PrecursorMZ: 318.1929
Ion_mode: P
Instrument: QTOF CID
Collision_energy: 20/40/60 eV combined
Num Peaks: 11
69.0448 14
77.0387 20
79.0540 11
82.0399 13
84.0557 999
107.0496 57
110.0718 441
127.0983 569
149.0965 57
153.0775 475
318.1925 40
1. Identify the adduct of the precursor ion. [M+H]+
2. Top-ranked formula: C16H23N5O2
3. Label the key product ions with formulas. 153.0775 C6H9N4O+, 149.0965 C10H13O+, 127.0983 C5H11N4+, 110.0718 C5H8N3+, 107.0496 C7H7O+, 84.0557 C3H6N3+
4. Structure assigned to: 3-[1-(4-methyl-4H-1,2,4-triazol-3-yl)ethyl]-1-[(3-propoxyphenyl)methyl]urea
5. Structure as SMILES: CCCOc1cccc(CNC(=O)NC(C)c2nncn2C)c1
